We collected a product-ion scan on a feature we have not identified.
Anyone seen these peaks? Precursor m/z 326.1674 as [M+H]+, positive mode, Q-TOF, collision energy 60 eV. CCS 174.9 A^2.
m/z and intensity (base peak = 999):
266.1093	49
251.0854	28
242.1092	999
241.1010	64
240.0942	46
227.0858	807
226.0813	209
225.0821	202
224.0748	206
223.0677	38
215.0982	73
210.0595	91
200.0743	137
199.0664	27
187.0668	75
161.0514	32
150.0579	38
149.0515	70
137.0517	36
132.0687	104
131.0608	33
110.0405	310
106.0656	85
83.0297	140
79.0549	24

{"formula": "C19H20FN3O", "smiles": "c12ccc(F)cc1n(C(C)C)c(-c1cccc(C)c1NC(C)=O)n2"}
